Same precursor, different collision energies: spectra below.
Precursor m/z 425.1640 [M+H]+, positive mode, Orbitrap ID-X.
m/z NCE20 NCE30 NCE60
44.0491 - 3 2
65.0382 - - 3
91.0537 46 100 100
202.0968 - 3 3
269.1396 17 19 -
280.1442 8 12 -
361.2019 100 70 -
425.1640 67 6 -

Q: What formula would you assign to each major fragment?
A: 269.1396 C15H17N4O+; 91.0537 C7H7+
Q: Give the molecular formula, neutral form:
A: C22H24N4O3S
Q: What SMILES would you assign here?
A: C12CN(c3nc4c(cc3C#N)COCC4)CC1CN(S(=O)(=O)Cc1ccccc1)C2
